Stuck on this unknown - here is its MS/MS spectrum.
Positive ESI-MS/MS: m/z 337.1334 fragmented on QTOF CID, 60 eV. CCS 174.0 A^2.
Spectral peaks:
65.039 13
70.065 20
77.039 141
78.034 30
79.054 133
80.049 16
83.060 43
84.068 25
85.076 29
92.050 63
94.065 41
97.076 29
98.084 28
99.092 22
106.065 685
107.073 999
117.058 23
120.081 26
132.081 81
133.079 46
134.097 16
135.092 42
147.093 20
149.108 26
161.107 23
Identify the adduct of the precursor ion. [M+H]+
Deduce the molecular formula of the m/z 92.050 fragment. C6H6N+
What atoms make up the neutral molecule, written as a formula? C15H20N4O3S
Double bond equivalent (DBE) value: 8
Substructures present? tertiary amine, sulfonamide, pyridine, piperazine
Give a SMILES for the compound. Cc1cccnc1CN1CCN(S(=O)(=O)Cc2ccon2)CC1
